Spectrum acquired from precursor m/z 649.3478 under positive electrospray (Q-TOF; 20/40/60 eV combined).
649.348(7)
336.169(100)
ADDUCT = [2M+Na]+
FORMULA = C18H23N3O2
